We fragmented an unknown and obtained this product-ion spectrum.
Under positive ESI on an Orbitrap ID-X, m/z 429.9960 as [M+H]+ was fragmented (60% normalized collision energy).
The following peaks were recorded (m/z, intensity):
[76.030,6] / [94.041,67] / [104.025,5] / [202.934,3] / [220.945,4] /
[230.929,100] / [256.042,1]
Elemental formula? C16H16INO3S
What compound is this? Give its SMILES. COC(=O)c1cc(C(C)C)sc1NC(=O)c1ccccc1I
Which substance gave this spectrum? methyl 2-[(2-iodobenzoyl)amino]-5-isopropyl-3-thiophenecarboxylate
